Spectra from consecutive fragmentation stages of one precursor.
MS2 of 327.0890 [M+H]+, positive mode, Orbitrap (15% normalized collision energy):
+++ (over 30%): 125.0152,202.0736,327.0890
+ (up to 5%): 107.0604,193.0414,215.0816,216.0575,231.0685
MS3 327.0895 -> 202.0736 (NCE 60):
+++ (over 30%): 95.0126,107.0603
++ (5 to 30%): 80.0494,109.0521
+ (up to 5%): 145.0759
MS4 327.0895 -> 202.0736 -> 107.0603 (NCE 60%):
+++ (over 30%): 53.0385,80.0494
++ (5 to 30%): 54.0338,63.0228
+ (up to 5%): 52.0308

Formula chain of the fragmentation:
C18H16ClN2O2+ -(C7H6Cl)-> C11H10N2O2+ -(C5H3O2)-> C6H7N2+
- What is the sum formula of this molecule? C18H15ClN2O2
- Any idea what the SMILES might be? O=C(Nc1ccc(NCc2ccc(Cl)cc2)cc1)c1ccco1
